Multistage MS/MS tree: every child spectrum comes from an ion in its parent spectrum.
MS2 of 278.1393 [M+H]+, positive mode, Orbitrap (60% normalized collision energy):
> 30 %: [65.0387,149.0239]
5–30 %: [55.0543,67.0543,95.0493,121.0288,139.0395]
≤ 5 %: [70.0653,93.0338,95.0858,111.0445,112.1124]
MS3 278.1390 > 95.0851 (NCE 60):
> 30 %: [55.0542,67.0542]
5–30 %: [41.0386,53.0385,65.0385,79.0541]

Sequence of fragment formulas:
C15H20NO4+ -(C8H9NO4)-> C7H11+
FORMULA	C15H19NO4
SMILES	C(CO)CC1CCCN1C(=O)c1ccc(C(=O)O)cc1
